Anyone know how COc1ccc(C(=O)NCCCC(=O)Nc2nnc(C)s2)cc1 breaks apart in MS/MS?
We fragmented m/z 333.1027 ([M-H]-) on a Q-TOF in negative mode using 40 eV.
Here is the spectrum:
M, 5–30 %:
72.987; 120.021; 120.057; 160.040; 175.064
S, > 30 %:
114.013; 190.088; 218.083
